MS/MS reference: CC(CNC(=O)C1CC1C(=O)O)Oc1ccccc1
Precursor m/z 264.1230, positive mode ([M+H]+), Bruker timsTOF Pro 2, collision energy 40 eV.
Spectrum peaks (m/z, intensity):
strong: 94.0289 [C5H4NO+]	95.0126 [C5H3O2+]	112.0396 [C5H6NO2+]	113.0240 [C5H5O3+]	124.0400 [C6H6NO2+]	152.0705 [C8H10NO2+]
medium: 85.0294 [C4H5O2+]	96.0793 [C6H10N+]
Collision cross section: 162.1
